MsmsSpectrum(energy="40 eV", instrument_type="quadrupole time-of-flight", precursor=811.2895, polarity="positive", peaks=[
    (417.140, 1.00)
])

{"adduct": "[2M+Na]+", "formula": "C20H21F3N2O3", "precursor_ion": "C40H42F6N4NaO6+"}
